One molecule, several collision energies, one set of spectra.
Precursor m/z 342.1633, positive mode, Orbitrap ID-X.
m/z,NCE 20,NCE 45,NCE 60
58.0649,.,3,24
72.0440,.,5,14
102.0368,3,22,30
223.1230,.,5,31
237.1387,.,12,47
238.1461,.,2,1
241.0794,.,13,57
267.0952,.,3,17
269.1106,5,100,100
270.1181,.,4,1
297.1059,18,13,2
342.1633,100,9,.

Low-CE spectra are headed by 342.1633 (C19H24N3OS+); high-CE spectra are headed by 269.1106 (C16H17N2S+).
ADDUCT	[M+H]+
FRAGMENTS	297.1059 C17H17N2OS+, 269.1106 C16H17N2S+, 267.0952 C16H15N2S+, 241.0794 C14H13N2S+, 223.1230 C15H15N2+, 102.0368 C4H8NS+, 72.0440 C3H6NO+, 58.0649 C3H8N+
FORMULA	C19H23N3OS
SMILES	c1ccc(C)cc1-c1nc2c(c(SCC(=O)N(C)C)n1)CCCC2
